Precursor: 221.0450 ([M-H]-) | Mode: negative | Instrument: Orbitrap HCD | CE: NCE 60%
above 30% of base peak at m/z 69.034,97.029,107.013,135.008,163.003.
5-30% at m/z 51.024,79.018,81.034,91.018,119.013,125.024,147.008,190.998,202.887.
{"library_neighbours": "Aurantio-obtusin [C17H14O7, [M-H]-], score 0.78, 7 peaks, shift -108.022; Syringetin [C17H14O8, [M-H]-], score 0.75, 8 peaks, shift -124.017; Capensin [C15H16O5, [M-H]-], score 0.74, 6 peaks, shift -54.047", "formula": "C11H10O5", "precursor_ion": "C11H9O5-", "fragments": "190.998 C9H3O5-, 163.003 C8H3O4-, 147.008 C8H3O3-", "class": "Phenylpropanoids and polyketides > Coumarins and derivatives > Hydroxycoumarins", "smiles": "COc1cc2ccc(=O)oc2c(OC)c1O", "name": "Isofraxidin", "reported_from": "Eleutherococcus senticosus, Artemisia minor, Artemisia annua, among others"}
